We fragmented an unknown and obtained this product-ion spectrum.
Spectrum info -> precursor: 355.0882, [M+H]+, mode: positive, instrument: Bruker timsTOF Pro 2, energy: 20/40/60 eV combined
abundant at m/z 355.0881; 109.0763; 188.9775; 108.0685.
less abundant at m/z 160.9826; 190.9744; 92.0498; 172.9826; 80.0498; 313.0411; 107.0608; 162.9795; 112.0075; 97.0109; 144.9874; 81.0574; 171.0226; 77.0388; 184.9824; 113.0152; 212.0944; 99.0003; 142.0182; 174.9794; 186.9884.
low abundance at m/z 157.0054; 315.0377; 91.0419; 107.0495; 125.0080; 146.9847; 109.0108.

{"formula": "C16H19ClN2O3S", "smiles": "Cc1cc(OCCC)c(S(=O)(=O)Nc2ncccc2C)cc1Cl"}
